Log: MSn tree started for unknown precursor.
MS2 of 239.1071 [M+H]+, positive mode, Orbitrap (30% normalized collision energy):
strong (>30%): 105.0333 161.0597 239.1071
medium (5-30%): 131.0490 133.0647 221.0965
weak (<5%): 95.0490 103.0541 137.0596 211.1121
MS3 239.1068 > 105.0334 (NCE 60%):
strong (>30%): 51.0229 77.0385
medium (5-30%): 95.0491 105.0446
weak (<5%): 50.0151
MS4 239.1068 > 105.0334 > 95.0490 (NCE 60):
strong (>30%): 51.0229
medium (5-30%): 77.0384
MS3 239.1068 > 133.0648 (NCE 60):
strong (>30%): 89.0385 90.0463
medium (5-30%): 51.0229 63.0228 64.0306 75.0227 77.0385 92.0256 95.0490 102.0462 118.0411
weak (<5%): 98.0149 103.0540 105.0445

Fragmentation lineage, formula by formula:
C16H15O2+ -(C9H10O)-> C7H5O+
C16H15O2+ -(C7H6O)-> C9H9O+
Which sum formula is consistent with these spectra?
C16H14O2
2D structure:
COc1ccc(C=CC(=O)c2ccccc2)cc1
Exam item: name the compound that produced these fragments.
4-Methoxychalcone
Which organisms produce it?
Ficus lyrata
